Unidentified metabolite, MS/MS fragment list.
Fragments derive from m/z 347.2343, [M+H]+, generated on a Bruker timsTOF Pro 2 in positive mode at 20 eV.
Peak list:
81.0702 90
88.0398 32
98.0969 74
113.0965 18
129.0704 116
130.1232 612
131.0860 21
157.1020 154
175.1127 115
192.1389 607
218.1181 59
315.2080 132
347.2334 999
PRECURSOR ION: C20H31N2O3+
NEUTRAL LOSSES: CH4O (methanol) to 315.2080
FORMULA: C20H30N2O3
RDBE: 7
SMILES: N(CC1(COC)CCC1)C(=O)NCC1(c2ccccc2)CCOCC1
NAME: 3-{[1-(methoxymethyl)cyclobutyl]methyl}-1-[(4-phenyloxan-4-yl)methyl]urea
